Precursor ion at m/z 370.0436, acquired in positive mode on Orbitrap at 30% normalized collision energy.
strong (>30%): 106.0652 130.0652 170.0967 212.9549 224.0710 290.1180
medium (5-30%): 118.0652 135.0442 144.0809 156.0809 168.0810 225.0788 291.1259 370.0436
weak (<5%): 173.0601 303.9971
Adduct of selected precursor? [M+H]+. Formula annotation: C19H16BrNO2. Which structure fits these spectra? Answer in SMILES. Brc1cc2c(cc1C1Nc3ccccc3C3C=CCC31)OCO2.
